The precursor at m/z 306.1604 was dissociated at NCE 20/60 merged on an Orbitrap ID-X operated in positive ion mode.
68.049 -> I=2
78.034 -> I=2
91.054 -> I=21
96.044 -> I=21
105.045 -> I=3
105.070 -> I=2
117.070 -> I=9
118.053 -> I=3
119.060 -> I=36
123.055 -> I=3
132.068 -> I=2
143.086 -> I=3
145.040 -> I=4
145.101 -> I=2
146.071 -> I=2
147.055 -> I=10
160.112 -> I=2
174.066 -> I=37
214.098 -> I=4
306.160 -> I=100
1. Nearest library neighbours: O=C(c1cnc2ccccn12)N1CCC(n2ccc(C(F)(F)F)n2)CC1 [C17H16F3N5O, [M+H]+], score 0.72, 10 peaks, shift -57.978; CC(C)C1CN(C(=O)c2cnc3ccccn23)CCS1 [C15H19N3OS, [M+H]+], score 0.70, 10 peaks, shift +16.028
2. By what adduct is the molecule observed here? [M+H]+
3. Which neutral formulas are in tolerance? C19H19N3O (+1.0 ppm), C9H17F2N9O (+2.3 ppm), C11H23N5O3S (+3.2 ppm), C8H22ClF2N7O (-3.7 ppm); 12 CHNOPSFCl formulas within 5 ppm
4. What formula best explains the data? C19H19N3O
5. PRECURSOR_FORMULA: C19H20N3O+
6. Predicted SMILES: c1ccn2c(C(=O)N3CCC(Cc4ccccc4)C3)cnc2c1
